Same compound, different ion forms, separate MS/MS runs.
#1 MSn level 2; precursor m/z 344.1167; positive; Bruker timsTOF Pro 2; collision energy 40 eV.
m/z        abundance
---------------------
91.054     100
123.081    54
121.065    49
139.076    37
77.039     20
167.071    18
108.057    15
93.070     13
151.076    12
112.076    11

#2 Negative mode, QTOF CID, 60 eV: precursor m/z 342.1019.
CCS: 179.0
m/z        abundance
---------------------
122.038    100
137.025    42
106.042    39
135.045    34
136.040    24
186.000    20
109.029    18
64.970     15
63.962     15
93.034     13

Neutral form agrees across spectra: 343.1094 from 344.1167 as [M+H]+; 343.1092 from 342.1019 as [M-H]-.
formula: C15H21NO6S
fragments: from the [M+H]+ precursor, 139.076 C8H11O2+; 123.081 C8H11O+; 121.065 C8H9O+; 91.054 C7H7+; 77.039 C6H5+
smiles: COc1cc(S(=O)(=O)N2CCC(C(=O)O)CC2)c(OC)cc1C
